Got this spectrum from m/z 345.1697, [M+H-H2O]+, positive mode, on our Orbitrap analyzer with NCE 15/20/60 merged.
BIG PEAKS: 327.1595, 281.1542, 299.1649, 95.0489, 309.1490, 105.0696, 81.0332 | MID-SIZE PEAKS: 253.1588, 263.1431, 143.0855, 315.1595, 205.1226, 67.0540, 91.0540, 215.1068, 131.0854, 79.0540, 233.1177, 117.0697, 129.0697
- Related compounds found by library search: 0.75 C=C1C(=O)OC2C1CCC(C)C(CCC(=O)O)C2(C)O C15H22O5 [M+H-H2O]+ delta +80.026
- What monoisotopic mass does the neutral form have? 362.1729
- So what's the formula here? C20H26O6
- Precursor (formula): C20H25O5+
- Losses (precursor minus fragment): H2O (water) to 327.1595; CH2O2 (formic acid (or H2O + CO)) to 299.1649
- So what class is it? Terpene lactones
- Biosynthesis-based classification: Terpenoids; Diterpenoids
- Resolved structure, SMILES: CC1CC(O)C2(CO)C(CO)=CCCC2C12CC(c1ccoc1)OC2=O
- Note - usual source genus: Teucrium
